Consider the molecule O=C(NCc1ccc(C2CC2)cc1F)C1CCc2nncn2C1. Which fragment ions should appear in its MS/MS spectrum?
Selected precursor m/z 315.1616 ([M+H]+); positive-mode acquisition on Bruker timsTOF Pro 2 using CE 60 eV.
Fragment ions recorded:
{149.0765, 78%} [C10H10F+]  {134.0529, 47%} [C9H7F+]  {133.0451, 28%} [C9H6F+]  {129.0698, 51%} [C10H9+]  {128.0623, 74%}
{127.0545, 33%} [C10H7+]  {116.0622, 14%}  {109.0450, 100%} [C7H6F+]
CCS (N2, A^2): 178.6
